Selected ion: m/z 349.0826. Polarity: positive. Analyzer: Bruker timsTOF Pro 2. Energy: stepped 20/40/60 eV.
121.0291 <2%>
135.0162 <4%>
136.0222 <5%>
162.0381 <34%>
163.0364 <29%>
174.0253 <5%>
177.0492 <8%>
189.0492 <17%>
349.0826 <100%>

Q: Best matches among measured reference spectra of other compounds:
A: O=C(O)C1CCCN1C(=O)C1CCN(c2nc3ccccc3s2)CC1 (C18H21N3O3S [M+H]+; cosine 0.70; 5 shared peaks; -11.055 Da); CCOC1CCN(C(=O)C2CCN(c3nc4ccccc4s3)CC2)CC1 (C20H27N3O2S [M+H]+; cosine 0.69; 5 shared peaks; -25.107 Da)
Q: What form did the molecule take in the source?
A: [M+H]+
Q: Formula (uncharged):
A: C17H14F2N2O2S
Q: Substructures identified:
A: amide; benzene ring; thiazole
Q: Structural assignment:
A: CC(NC(=O)c1ccccc1OC(F)F)c1ccc2ncsc2c1
